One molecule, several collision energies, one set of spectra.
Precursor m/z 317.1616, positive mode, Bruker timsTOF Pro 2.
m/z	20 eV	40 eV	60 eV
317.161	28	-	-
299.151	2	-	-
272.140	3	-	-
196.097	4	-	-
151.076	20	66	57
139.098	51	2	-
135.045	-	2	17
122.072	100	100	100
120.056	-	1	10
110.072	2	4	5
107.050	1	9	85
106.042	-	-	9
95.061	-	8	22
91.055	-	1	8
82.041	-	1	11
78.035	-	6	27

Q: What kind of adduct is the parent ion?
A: [M+H]+
Q: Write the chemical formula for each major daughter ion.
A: 151.076 C9H11O2+, 139.098 C6H11N4+, 135.045 C8H7O2+, 122.072 C6H8N3+, 107.050 C7H7O+, 82.041 C3H4N3+, 78.035 C5H4N+
Q: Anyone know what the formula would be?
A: C16H20N4O3
Q: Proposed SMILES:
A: COc1ccc(CC(=O)NC2(c3nnc[nH]3)CCC2)cc1OC
